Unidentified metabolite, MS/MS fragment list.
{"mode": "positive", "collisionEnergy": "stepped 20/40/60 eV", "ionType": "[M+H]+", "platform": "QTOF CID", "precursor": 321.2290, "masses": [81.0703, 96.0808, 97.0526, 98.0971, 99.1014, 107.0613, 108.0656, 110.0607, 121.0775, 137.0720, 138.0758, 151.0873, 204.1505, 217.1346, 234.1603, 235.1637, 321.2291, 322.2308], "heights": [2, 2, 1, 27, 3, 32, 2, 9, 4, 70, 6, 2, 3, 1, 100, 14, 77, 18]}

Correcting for [M+H]+, the parent compound comes out at 321.2290 - 1.0073 = 320.2217 Da.
Formula: C17H28N4O2, +1.6 ppm, RDBE 6 (one of 14 candidates at 10 ppm).
Fragment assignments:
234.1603 C13H20N3O+, loss of morpholine (C4H9NO)
137.0720 C7H9N2O+, loss of C10H20N2O
110.0607 C6H8NO+, loss of C11H21N3O
107.0613 C6H7N2+, loss of C11H22N2O2
98.0971 C6H12N+, loss of C11H17N3O2
Pieces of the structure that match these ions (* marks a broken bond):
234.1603 *CC1CCCCN1Cc1n[nH]c2c1COCC2
137.0720 *Cc1n[nH]c2c1COCC2
110.0607 *C(*)CN1CCOCC1
Everything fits C1CCN(Cc2n[nH]c3c2COCC3)C(CN2CCOCC2)C1, a C17H28N4O2 molecule.
